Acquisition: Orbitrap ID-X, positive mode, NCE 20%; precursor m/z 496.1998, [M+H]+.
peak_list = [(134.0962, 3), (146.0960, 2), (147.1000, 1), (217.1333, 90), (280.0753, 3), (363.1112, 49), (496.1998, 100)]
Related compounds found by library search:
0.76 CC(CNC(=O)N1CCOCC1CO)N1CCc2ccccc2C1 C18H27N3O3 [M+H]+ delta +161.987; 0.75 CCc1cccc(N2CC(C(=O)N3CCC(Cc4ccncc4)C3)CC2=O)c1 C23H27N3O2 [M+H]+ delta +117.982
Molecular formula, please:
C25H29N5O4S
What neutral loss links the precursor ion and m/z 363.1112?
C9H11N
Best-matching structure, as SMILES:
O=C(NCCCN1CCCc2ccccc21)c1nnc(-c2ccc(S(=O)(=O)N3CCCC3)cc2)o1
